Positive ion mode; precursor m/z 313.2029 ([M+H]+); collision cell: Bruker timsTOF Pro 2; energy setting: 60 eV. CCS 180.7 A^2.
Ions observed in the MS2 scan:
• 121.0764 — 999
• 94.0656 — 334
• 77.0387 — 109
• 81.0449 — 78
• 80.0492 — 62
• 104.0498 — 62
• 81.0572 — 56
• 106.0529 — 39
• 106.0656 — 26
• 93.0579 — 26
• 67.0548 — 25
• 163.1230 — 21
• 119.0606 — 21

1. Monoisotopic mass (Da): 312.1950
2. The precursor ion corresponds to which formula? C18H25N4O+
3. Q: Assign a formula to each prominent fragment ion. 121.0764 C7H9N2+; 94.0656 C6H8N+; 81.0449 C4H5N2+; 80.0492 C5H6N+; 77.0387 C6H5+
4. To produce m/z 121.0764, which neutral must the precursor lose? C11H16N2O
5. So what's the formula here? C18H24N4O
6. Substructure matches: amide, pyridine, pyrazole
7. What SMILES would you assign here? Cc1cnc(C(=O)NC2CCCc3cn(C(C)C)nc32)cc1C
